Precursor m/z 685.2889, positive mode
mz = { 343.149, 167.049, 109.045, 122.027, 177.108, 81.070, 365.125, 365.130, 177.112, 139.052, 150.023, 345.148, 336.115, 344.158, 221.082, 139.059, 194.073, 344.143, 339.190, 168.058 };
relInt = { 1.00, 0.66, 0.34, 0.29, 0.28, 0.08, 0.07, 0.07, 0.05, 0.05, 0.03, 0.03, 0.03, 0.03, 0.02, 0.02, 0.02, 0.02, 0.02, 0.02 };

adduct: [2M+H]+
neutral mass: 342.1413
formula: C16H23FN2O3S
precursor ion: C32H47F2N4O6S2+
fragments: 177.108 C12H14F+, 122.027 C3H8NO2S+, 109.045 C7H6F+
diagnostic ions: 109.045 = fluorobenzyl
smiles: C(NC(=O)C(C)NS(C)(=O)=O)(c1cccc(F)c1)C1CCCC1
name: N-[cyclopentyl(3-fluorophenyl)methyl]-2-methanesulfonamidopropanamide
instrument: Bruker timsTOF Pro 2
collision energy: 20/40/60 eV combined
ccs: 250.2
